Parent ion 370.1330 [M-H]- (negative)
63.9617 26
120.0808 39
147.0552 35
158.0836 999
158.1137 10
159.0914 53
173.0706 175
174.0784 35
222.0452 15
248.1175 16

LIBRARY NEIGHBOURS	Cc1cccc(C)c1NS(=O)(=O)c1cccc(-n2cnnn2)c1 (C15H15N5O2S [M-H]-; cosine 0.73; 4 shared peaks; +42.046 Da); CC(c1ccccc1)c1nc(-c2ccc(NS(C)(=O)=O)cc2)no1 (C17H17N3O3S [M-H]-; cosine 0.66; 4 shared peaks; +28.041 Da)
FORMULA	C18H21N5O2S
FRAGMENTS	120.0808 C8H10N-
SMILES	Cc1cccc(C)c1NS(=O)(=O)c1c(C)cc(C)c(-n2cnnn2)c1C
INSTRUMENT	Orbitrap ID-X
COLLISION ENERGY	NCE 30
